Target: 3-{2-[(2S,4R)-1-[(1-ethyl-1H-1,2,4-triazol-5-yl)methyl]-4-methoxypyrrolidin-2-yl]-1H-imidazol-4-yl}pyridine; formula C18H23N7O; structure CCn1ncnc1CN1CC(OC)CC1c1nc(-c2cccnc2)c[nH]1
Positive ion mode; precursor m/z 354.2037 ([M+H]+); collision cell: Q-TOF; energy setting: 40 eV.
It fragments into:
m/z: 80.050; Int: 7 C5H6N+ | m/z: 82.040; Int: 4 C3H4N3+ | m/z: 98.072; Int: 5 C4H8N3+ | m/z: 110.072; Int: 36 C5H8N3+ | m/z: 146.072; Int: 13 C8H8N3+ | m/z: 149.083; Int: 17 C7H9N4+ | m/z: 172.088; Int: 5 C10H10N3+ | m/z: 177.114; Int: 100 C9H13N4+ | m/z: 184.087; Int: 2 C11H10N3+ | m/z: 196.088; Int: 17 C12H10N3+ | m/z: 198.103; Int: 2 C12H12N3+ | m/z: 209.141; Int: 10 C10H17N4O+ | m/z: 225.114; Int: 4 C13H13N4+
